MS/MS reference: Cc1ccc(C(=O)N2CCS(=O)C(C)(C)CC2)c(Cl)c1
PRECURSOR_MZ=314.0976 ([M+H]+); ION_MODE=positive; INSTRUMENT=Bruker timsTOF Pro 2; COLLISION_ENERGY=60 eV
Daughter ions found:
88.022:4 (C3H6NS+), 89.039:25 (C7H5+), 99.000:12, 125.016:100 (C7H6Cl+), 153.011:65 (C8H6ClO+)
Ion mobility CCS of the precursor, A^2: 166.0
